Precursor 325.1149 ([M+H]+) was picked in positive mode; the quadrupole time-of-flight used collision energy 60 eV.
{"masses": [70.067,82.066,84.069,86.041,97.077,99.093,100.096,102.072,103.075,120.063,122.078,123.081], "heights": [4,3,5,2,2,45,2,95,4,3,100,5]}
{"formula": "C11H18F2N4O3S", "smiles": "n1oc(C)c(S(=O)(=O)N2CCN(CC(C)(F)F)CC2)c1N"}
